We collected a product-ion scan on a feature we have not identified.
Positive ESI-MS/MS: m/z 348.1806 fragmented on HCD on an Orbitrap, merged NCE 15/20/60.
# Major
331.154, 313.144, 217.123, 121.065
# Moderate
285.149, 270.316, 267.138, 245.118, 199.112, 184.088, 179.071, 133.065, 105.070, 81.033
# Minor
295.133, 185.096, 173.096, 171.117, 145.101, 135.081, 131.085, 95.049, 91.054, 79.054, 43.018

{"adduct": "[M+NH4]+", "formula": "C19H22O5", "smiles": "CC1=CC(=O)CC2C1(O)CCC(C)C21CC(c2ccoc2)OC1=O", "name": "5'-(furan-3-yl)-4a-hydroxy-4,7-dimethylspiro[5,6,7,8a-tetrahydro-1H-naphthalene-8,3'-oxolane]-2,2'-dione"}
